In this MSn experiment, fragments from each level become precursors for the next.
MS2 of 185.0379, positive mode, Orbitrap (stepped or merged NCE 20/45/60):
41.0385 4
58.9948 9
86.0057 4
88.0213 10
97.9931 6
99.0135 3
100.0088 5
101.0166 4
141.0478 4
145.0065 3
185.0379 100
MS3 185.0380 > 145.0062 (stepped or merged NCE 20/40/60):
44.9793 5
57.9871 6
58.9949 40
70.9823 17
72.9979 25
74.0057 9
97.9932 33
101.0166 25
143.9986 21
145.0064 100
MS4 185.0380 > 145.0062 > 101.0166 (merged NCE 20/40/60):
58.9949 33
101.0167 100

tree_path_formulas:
C7H9N2O2S+ -(C3H4)-> C4H5N2O2S+ -(CO2)-> C3H5N2S+
- Precursor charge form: [M+H]+
- Best-fit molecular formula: C7H8N2O2S
- Propose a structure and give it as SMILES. O=C(O)c1cnc(NC2CC2)s1
